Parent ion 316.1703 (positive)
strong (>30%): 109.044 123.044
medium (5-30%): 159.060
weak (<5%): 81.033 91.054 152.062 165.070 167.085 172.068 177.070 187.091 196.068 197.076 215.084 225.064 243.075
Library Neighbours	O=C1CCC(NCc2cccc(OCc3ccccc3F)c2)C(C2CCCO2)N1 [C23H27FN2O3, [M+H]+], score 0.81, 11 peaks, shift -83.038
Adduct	[M+H]+
Candidate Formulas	C19H22FNO2 (-1.4 ppm), C22H21NO (+2.3 ppm), C14H22F5NO (+2.8 ppm), C12H19F2N7O (+3.5 ppm); 14 CHNOPSFCl formulas within 5 ppm
Formula	C19H22FNO2
Precursor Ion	C19H23FNO2+
Fragments	177.070 C14H9+, 167.085 C13H11+, 109.044 C7H6F+, 91.054 C7H7+, 81.033 C5H5O+
Rdbe	9
Smiles	Fc1ccccc1COc1cccc(CNCC2CCCO2)c1
Name	N-{3-[(2-fluorobenzyl)oxy]benzyl}-N-(tetrahydro-2-furanylmethyl)amine
Instrument	Orbitrap ID-X
Collision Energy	NCE 60
